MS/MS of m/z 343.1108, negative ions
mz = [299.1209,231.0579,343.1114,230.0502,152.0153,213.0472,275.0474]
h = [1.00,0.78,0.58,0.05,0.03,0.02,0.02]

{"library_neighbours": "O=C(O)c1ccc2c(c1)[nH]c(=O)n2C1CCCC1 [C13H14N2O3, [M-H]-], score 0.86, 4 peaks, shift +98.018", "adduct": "[M-H]-", "formula": "C18H17FN2O4", "fragments": "299.1209 C17H16FN2O2-, 231.0579 C12H8FN2O2-, 230.0502 C12H7FN2O2-", "smiles": "O=C(O)c1cncc(C(=O)Nc2ccc(F)cc2OC2CCCC2)c1", "instrument": "Bruker timsTOF Pro 2", "collision_energy": "20 eV", "ccs": "181.4"}
